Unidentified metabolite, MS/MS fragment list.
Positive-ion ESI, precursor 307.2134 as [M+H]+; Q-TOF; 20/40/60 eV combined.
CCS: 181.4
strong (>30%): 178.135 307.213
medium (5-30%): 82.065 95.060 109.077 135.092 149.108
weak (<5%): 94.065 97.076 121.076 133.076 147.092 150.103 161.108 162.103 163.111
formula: C16H26N4O2
smiles: Cc1cc(C2CCCN(CC(=O)NC3CCOCC3)C2)n[nH]1
name: 2-[3-(5-methyl-1H-pyrazol-3-yl)piperidin-1-yl]-N-(oxan-4-yl)acetamide
